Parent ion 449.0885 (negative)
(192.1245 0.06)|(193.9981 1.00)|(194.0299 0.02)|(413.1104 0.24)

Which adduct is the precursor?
[M+Cl]-
Which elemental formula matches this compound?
C17H18ClF3N6O
Annotated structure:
FC(F)(F)c1cc(NC(=O)Nc2cnc(N3CCN(C)CC3)nc2)ccc1Cl
MS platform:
Orbitrap ID-X, MSn scans merged into one pseudo-MS2
CE:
NCE 15/20/40/60 merged
